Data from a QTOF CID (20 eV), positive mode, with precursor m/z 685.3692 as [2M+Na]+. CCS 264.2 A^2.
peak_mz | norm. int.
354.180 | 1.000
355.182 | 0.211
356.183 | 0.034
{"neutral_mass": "331.1896", "formula": "C18H25N3O3"}
